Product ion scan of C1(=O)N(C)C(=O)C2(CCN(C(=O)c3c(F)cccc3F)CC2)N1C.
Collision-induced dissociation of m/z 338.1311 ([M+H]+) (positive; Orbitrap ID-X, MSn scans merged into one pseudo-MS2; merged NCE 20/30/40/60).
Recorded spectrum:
62.015(0.02) 63.023(0.69)[C5H3+] 93.013(0.09)[C6H2F+] 111.024(0.04) 113.020(0.09)[C6H3F2+] 131.030(0.06) 141.014(1.00)[C7H3F2O+] 141.026(0.46) 338.131(0.40)[C16H18F2N3O3+]
